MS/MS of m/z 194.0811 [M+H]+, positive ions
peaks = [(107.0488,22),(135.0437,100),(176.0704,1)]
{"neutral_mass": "193.0739", "candidate_formulas": "C10H11NO3 (-0.4 ppm), C8H13F2NS (+0.8 ppm), C5H12ClN5O (+4.1 ppm)", "formula": "C10H11NO3", "groups": "carboxylic acid, amide, benzene ring", "smiles": "CC(=O)NCc1ccc(C(=O)O)cc1", "name": "4-(acetamidomethyl)benzoic acid", "instrument": "Orbitrap ID-X", "collision_energy": "NCE 30%"}
